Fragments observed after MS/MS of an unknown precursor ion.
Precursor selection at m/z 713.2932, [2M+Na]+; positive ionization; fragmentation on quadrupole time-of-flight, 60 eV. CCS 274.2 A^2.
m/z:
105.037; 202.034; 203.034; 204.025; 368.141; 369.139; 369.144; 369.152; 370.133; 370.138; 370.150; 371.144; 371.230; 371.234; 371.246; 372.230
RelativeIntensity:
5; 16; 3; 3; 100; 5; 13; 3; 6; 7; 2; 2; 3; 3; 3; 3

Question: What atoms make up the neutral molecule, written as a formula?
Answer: C18H23N3O2S
Question: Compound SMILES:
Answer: CCCN(CC(=O)N(C)C)C(=O)c1ccc(-c2nc(C)cs2)cc1
